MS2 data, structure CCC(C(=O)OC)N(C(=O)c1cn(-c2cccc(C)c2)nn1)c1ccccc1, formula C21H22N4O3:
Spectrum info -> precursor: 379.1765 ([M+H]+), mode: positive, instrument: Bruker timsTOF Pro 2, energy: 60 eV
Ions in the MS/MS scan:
77.0395 = 191 "C6H5+"
91.0547 = 1000 "C7H7+"
103.0547 = 275
117.0580 = 315 "C8H7N+"
118.0657 = 573 "C8H8N+"
130.0658 = 394 "C9H8N+"
144.0448 = 331 "C9H6NO+"
146.0971 = 220 "C10H12N+"
